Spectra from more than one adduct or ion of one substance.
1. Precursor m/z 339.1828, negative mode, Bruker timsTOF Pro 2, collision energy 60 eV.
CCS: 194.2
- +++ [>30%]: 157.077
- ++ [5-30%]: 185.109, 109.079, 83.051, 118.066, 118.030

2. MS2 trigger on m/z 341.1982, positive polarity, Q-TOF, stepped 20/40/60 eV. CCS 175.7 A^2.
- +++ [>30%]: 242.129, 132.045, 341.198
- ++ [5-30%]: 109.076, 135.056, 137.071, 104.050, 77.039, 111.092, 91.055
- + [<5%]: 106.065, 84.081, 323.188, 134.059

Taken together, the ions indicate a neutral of 340.1901 from 339.1828 as [M-H]-; 340.1909 from 341.1982 as [M+H]+.
Q: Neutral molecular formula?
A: C19H24N4O2
Q: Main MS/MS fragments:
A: from the [M-H]- precursor, 185.109 C12H13N2-; 157.077 C10H9N2-; 118.066 C8H8N-; 109.079 C6H9N2-; 83.051 C5H7O-
Q: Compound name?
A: 3-ethyl-1-methyl-N-{3-[(2-oxopiperidin-1-yl)methyl]phenyl}-1H-pyrazole-5-carboxamide
Q: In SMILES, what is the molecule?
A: C1CCCN(Cc2cccc(NC(=O)c3cc(CC)nn3C)c2)C1=O
